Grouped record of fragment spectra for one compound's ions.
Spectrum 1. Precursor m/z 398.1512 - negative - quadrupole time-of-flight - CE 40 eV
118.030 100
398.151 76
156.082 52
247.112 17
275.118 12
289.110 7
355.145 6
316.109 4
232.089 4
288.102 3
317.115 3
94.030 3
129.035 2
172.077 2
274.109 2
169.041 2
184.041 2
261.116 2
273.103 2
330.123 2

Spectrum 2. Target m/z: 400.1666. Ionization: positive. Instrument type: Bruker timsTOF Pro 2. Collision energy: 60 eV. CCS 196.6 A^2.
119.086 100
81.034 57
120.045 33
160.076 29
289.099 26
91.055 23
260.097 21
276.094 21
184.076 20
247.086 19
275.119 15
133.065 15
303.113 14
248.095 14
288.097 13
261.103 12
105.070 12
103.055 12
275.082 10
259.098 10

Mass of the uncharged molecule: 399.1585 from 398.1512 as [M-H]-, 399.1593 from 400.1666 as [M+H]+.
{"formula": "C24H21N3O3", "fragments": "from the [M-H]- precursor, 355.145 C23H19N2O2-, 289.110 C19H15NO2-, 275.118 C18H15N2O-, 156.082 C11H10N-, 118.030 C7H4NO-", "smiles": "c1cc(C2c3c(-c4ccccc4O)n[nH]c3C(=O)N2Cc2ccco2)ccc1CC"}
